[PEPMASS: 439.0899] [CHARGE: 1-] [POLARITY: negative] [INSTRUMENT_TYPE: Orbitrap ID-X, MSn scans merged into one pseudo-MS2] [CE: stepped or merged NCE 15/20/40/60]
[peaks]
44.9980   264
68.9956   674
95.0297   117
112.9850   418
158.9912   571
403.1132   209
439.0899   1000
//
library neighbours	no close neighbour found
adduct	[M+Cl]-
formula	C20H21FN2O4S
neutral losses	ClH (hydrogen chloride) to 403.1132
smiles	COCCCNC(=O)Cn1cc(S(=O)(=O)c2ccc(F)cc2)c2ccccc21
